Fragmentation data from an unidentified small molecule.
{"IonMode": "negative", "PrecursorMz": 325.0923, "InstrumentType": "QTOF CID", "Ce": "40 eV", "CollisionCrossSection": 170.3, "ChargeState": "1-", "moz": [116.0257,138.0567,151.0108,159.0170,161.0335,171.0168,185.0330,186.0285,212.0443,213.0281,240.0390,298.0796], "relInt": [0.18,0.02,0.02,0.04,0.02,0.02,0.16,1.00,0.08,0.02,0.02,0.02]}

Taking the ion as [M-H]-, the neutral mass is 325.0923 + 1.0073 = 326.0996 Da.
Exam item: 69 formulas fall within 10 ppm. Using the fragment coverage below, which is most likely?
C14H13F3N4O2 +1.6 ppm, 100%
C12H10N10O2 +2.3 ppm, 99%
C10H15N8O3P -2.7 ppm, 98%
C12H18N6OS2 +3.8 ppm, 100%
Fragments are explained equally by C14H13F3N4O2 and C12H18N6OS2; identified formula C14H13F3N4O2 (+1.6 ppm, RDBE 9).
Product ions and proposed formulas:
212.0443 C9H5F3N3-, loss of C5H7NO2
186.0285 C7H3F3N3-, loss of C7H9NO2
185.0330 C8H4F3N2-, loss of C6H8N2O2
159.0170 C6H2F3N2-, loss of C8H10N2O2
116.0257 C6H2N3-, loss of C8H10F3NO2
Correct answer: CC(C)N1C(=O)CC(Nc2nc(C(F)(F)F)ccc2C#N)C1=O with formula C14H13F3N4O2
